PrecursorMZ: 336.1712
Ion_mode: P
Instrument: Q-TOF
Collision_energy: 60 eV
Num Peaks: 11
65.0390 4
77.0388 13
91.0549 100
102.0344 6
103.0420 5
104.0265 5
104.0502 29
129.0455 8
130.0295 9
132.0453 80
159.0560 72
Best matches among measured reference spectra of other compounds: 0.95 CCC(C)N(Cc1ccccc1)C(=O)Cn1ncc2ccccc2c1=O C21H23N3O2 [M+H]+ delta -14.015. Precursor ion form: [M+H]+. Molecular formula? C20H21N3O2. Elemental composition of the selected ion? C20H22N3O2+. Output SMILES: CC(C)N(Cc1ccccc1)C(=O)Cn1ncc2ccccc2c1=O.
